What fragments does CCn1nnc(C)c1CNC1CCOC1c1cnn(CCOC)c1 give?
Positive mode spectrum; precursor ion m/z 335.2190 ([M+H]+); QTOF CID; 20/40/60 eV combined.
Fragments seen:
dominant (30-100%): [84.0557; 112.0873; 335.2196]
intermediate (5-30%): [124.0870; 139.0869; 224.1395]
minor (0-5%): [194.1293]
CCS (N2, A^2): 171.4
